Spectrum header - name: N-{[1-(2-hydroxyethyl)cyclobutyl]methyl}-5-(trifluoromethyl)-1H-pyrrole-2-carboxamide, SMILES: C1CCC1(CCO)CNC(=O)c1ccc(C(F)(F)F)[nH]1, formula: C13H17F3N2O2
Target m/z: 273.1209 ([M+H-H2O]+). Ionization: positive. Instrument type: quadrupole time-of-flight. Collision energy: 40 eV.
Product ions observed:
Peak m/z	RA	Annotation
67.0543	84	C5H7+
84.0809	76	C5H10N+
91.0565	26
95.0853	267	C7H11+
114.0145	71	C5H2F2N+
114.0173	45
142.0106	439	C6H2F2NO+
162.0166	1000	C6H3F3NO+
